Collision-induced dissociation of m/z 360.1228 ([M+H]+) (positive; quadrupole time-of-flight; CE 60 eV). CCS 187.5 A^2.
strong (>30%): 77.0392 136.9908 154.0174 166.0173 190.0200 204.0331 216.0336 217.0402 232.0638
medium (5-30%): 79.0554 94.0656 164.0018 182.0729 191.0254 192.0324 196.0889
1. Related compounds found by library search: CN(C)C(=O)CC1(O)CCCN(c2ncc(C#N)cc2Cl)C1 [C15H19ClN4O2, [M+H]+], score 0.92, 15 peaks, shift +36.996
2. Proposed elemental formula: C17H18ClN5O2
3. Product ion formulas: 232.0638 C12H11ClN3+, 166.0173 C7H5ClN3+, 136.9908 C6H2ClN2+
4. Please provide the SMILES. N#Cc1cnc(N2CCCC(O)(Cc3nc(C4CC4)no3)C2)c(Cl)c1
5. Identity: 5-chloro-6-{3-[(3-cyclopropyl-1,2,4-oxadiazol-5-yl)methyl]-3-hydroxypiperidin-1-yl}pyridine-3-carbonitrile
